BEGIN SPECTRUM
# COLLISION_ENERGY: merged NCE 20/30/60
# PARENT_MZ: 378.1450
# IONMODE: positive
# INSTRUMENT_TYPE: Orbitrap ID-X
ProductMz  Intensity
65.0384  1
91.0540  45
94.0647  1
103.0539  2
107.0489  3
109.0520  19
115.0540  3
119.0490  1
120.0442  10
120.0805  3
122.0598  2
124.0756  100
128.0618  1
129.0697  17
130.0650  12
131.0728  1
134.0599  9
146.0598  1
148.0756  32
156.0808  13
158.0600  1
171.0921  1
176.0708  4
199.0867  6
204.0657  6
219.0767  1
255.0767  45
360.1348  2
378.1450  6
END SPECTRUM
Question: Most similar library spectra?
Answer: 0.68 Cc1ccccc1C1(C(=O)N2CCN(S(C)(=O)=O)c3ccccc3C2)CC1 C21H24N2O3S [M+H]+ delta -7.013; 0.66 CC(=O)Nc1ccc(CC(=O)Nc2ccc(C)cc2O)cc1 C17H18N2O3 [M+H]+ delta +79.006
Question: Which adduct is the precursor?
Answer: [M+H]+
Question: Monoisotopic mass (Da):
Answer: 377.1376
Question: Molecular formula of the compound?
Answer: C21H19N3O4
Question: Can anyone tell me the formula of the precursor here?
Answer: C21H20N3O4+
Question: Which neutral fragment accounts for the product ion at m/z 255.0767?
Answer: C7H9NO
Question: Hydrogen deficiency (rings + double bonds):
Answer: 14
Question: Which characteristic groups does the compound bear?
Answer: amide, lactam, benzene ring
Question: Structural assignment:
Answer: CN1C(=O)C(NC(=O)c2cc(Cc3ccccc3)on2)COc2ccccc21
